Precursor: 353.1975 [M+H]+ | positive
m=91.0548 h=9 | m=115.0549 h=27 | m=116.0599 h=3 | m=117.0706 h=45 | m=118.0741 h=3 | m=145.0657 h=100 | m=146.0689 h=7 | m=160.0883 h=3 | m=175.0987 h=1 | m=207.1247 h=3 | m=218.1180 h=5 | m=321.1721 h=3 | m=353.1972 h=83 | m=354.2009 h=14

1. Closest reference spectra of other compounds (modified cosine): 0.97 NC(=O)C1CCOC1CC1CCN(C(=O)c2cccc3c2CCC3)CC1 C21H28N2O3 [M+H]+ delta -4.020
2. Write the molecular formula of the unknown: C20H24N4O2
3. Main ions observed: 218.1180 C13H16NO2+, 145.0657 C10H9O+, 117.0706 C9H9+, 115.0549 C9H7+, 91.0548 C7H7+
4. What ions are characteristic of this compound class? 91.0548 = benzyl/tropylium
5. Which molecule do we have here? 3-cyclopropyl-5-[(2S,4R)-1-(2,3-dihydro-1H-indene-4-carbonyl)-4-methoxypyrrolidin-2-yl]-1H-1,2,4-triazole
6. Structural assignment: COC1CC(c2nc(C3CC3)n[nH]2)N(C(=O)c2cccc3c2CCC3)C1
7. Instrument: Bruker timsTOF Pro 2
8. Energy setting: 20/40/60 eV combined
9. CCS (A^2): 187.4
